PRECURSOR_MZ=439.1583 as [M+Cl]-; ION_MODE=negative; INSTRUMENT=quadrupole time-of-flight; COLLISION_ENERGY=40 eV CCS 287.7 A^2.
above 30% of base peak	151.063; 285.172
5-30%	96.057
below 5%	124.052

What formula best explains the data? C20H28N4O3S. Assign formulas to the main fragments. 285.172 C16H21N4O-; 151.063 C6H7N4O-; 96.057 C4H6N3-. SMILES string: Cc1cccc(C(C)(C)NCC(=O)Nc2cc(C)nn2C2CCS(=O)(=O)C2)c1.
